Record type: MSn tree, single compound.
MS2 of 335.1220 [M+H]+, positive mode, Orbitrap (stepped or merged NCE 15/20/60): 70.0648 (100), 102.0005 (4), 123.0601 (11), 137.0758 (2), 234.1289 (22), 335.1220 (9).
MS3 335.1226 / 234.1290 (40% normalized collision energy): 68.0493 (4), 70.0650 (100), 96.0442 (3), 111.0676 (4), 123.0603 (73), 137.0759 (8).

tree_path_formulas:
C17H20FN2O2S+, minus C3H3NOS gives C14H17FNO+
From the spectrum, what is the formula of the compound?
C17H19FN2O2S
Elucidated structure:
c1csc(OC2CCN(C(=O)CCc3ccc(C)c(F)c3)C2)n1
